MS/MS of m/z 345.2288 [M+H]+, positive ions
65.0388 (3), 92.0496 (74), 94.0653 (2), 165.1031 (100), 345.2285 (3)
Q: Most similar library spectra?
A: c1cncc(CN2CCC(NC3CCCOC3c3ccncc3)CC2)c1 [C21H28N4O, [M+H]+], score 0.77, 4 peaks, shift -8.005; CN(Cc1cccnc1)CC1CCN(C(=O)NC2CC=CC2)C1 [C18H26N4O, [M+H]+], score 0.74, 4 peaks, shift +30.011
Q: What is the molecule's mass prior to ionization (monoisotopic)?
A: 344.2212
Q: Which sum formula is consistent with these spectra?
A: C19H28N4O2
Q: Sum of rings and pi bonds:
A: 8
Q: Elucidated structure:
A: CCn1cc(C2OCCCC2CN(CCO)Cc2cccnc2)cn1
Q: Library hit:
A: 2-({[(2R,3S)-2-(1-ethyl-1H-pyrazol-4-yl)oxan-3-yl]methyl}[(pyridin-3-yl)methyl]amino)ethan-1-ol
Q: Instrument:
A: Bruker timsTOF Pro 2
Q: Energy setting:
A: stepped 20/40/60 eV
Q: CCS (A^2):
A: 177.9
